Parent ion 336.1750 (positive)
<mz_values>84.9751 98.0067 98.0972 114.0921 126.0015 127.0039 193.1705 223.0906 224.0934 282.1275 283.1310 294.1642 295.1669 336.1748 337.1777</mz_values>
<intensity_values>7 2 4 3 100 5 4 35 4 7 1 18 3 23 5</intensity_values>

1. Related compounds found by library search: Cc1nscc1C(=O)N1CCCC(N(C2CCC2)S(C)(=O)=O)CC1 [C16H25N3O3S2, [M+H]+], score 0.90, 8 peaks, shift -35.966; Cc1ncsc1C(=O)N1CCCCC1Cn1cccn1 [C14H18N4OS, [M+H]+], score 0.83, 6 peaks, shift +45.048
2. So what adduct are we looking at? [M+H]+
3. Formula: C17H25N3O2S
4. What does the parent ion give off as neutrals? C2H2O (ketene) to 294.1642
5. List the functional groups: amide
6. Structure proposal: C1CCC(N(C(C)=O)C2CCC2)CCN1C(=O)c1csnc1C
7. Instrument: Bruker timsTOF Pro 2
8. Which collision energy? stepped 20/40/60 eV
9. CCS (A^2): 178.6
